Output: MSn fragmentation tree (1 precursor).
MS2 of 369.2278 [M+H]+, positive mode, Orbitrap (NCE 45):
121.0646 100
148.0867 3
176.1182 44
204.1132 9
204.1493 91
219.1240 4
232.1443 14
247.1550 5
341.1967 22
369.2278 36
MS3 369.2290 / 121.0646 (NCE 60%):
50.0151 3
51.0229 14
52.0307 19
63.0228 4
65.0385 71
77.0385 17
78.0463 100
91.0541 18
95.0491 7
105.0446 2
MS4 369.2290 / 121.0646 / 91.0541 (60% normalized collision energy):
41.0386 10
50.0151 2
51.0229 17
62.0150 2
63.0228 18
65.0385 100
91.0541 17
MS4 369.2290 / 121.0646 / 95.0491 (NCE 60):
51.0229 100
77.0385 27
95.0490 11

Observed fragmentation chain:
C21H29N4O2+, minus C13H20N4O gives C8H9O+, minus CH2O gives C7H7+
C21H29N4O2+, minus C13H20N4O gives C8H9O+, minus C2H2 gives C6H7O+
Q: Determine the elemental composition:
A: C21H28N4O2
Q: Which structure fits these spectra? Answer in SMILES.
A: CCN(CC)c1ncc2c(n1)CCC(C(=O)NCc1cccc(OC)c1)C2
Q: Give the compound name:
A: 2-(DIETHYLAMINO)-N-[(3-METHOXYPHENYL)METHYL]-5,6,7,8-TETRAHYDROQUINAZOLINE-6-CARBOXAMIDE
